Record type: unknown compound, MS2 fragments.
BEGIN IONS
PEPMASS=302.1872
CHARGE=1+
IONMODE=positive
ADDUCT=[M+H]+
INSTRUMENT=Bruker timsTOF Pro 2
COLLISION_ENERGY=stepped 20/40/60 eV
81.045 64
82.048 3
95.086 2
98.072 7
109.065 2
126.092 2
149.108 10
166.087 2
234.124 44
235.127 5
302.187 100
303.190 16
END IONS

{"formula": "C17H23N3O2", "rdbe": "8", "name": "2-[(1-cyclopentyl-1H-pyrazol-3-yl)methyl]-2-azaspiro[4.4]nonane-1,3-dione", "smiles": "C1(=O)CC2(CCCC2)C(=O)N1Cc1ccn(C2CCCC2)n1"}
